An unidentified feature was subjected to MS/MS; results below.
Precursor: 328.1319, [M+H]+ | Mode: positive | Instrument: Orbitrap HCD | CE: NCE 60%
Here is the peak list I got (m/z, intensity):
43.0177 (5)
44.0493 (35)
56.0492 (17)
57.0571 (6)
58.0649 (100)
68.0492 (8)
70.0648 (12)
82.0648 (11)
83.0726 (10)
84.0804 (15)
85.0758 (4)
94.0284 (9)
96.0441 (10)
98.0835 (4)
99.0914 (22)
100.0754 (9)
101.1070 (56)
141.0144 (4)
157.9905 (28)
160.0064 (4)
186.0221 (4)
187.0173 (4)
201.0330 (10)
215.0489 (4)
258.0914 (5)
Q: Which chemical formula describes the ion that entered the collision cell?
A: C14H22N3O4S+
Q: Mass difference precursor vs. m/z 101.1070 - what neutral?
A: C9H9NO4S
Q: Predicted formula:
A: C14H21N3O4S
Q: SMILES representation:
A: CCOc1ccncc1S(=O)(=O)N1CCCN(C(C)=O)CC1
Q: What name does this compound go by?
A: 1-{4-[(4-ethoxypyridin-3-yl)sulfonyl]-1,4-diazepan-1-yl}ethan-1-one
